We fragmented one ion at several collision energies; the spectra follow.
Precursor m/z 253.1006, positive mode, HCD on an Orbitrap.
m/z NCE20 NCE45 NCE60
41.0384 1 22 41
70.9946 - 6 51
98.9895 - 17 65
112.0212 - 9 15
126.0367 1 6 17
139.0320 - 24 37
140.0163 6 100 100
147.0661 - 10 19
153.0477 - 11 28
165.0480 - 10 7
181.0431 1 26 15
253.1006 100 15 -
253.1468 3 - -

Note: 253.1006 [C12H17N2O2S+] is the top peak at low CE, replaced by 140.0163 [C6H6NOS+] once the energy is high.
- What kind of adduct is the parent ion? [M+H]+
- Annotate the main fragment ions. 181.0431 C8H9N2OS+, 153.0477 C7H9N2S+, 140.0163 C6H6NOS+, 139.0320 C6H7N2S+, 112.0212 C5H6NS+, 41.0384 C3H5+
- Deduce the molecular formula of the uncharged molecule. C12H16N2O2S
- Deduced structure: Cc1nsc(C)c1C(=O)N(C1CC1)C1COC1
